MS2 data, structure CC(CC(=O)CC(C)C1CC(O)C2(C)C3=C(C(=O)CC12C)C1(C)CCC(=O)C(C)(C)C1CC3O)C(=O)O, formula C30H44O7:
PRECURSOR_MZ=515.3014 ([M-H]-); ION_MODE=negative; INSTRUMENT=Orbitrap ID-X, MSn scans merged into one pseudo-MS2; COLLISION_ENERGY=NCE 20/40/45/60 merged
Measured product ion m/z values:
MAJOR: [299.165 [C19H23O3-], 285.149 [C18H21O3-], 301.181 [C19H25O3-]]
MODERATE: [195.102 [C11H15O3-], 515.301 [C30H43O7-], 151.113 [C10H15O-], 186.069 [C12H10O2-], 300.173 [C19H24O3-], 85.066 [C5H9O-], 269.118 [C17H17O3-], 172.053 [C11H8O2-], 201.092 [C13H13O2-]]
MINOR: [149.060 [C9H9O2-], 97.066 [C6H9O-], 283.134 [C18H19O3-], 255.102]
